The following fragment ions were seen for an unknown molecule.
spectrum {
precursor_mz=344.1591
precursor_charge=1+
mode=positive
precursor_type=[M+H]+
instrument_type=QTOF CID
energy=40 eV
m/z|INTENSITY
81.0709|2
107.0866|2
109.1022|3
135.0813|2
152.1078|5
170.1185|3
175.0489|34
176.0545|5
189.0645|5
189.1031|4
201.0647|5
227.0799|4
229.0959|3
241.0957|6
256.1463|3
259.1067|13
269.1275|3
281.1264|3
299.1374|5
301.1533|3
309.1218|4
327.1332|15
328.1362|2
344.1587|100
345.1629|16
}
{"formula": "C16H20F3N3O2", "smiles": "NC(=O)C1CCOC1C1CCN(c2ccnc(C(F)(F)F)c2)CC1"}
